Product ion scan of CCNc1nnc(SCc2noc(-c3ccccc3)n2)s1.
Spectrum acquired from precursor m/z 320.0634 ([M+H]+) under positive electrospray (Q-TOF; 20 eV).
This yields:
mz,intensity
77.040,2
88.023,9
104.051,15
105.034,34
130.044,11
157.055,3
160.064,6
161.072,33
162.016,30
174.016,14
191.028,10
199.012,5
217.022,3
287.084,4
302.053,4
320.064,100
